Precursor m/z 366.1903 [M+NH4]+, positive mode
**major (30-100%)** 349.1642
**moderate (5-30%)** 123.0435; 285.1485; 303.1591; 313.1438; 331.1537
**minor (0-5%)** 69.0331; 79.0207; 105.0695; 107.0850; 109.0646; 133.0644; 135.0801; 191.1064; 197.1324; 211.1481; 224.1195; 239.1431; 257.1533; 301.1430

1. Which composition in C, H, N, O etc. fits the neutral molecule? C19H24O6
2. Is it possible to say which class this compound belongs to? Steroids and steroid derivatives / Steroid lactones
3. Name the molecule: Eurycomalactone
4. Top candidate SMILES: CC1=CC(=O)C(O)C2(C)C1CC(=O)C1(C)C3C(=O)OC(C3C)C(O)C12
5. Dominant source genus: Eurycoma
6. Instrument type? Orbitrap ID-X, MSn scans merged into one pseudo-MS2
7. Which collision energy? NCE 15/20/40/60 merged
